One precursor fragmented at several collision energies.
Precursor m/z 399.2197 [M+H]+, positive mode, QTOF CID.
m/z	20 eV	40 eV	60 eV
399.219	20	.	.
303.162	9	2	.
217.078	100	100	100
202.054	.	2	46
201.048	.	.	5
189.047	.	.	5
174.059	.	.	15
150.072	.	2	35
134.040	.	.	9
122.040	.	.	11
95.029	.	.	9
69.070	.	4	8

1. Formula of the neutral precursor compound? C22H27FN4O2
2. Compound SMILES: CCc1c(C(=O)N2CCN(C(=O)C3CCCC3)CC2)cnn1-c1ccc(F)cc1
